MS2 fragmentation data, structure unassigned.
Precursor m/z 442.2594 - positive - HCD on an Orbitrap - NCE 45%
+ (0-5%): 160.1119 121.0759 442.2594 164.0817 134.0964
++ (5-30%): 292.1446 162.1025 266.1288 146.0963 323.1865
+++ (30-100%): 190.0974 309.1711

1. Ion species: [M+H]+
2. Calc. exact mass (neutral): 441.2529
3. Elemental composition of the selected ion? C27H32N5O+
4. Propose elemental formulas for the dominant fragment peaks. 309.1711 C18H21N4O+, 292.1446 C18H18N3O+, 190.0974 C10H12N3O+
5. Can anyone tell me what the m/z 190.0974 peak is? C10H12N3O+
6. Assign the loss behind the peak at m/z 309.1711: C9H11N
7. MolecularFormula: C27H31N5O
8. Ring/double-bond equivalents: 15
9. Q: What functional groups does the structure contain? amide, secondary amine, tertiary amine, aniline nitrogen, benzene ring, pyridine, piperazine
10. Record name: 2-(3-PHENYLPIPERAZIN-1-YL)-N-[2-(1,2,3,4-TETRAHYDROISOQUINOLIN-2-YL)ETHYL]PYRIDINE-4-CARBOXAMIDE
11. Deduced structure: C1CNC(c2ccccc2)CN1c1cc(C(=O)NCCN2CCc3ccccc3C2)ccn1
